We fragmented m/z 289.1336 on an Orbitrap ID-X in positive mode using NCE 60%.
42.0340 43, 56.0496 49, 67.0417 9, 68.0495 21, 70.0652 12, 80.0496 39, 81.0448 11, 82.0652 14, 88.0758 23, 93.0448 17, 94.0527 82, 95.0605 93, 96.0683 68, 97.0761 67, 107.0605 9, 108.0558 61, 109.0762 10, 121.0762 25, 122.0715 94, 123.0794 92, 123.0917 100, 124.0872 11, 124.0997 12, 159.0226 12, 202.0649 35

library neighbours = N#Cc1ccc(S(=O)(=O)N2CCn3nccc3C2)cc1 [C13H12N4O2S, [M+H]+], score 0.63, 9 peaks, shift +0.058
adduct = [M+H]+
formula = C11H20N4O3S
fragments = 123.0917 C7H11N2+; 122.0715 C6H8N3+; 97.0761 C5H9N2+; 96.0683 C5H8N2+; 95.0605 C5H7N2+; 94.0527 C5H6N2+; 56.0496 C3H6N+; 42.0340 C2H4N+
smiles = Cc1nn(C)cc1C(C)NS(=O)(=O)N1CCOCC1
